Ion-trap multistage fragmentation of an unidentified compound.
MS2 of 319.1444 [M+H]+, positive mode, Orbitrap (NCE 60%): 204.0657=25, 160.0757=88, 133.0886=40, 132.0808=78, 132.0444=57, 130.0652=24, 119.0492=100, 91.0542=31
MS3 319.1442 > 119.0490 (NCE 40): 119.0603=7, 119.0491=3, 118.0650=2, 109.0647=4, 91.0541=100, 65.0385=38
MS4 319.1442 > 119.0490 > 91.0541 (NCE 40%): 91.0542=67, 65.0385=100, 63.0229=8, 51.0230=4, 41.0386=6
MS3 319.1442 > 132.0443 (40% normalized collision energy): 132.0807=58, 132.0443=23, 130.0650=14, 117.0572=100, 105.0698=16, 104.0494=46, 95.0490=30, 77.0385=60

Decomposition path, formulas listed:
C20H19N2O2+ -(C12H13NO)-> C8H6NO+
Give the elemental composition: C20H18N2O2. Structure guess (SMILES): Cc1ccc(-c2cc(C(=O)N3CCCc4ccccc43)no2)cc1.
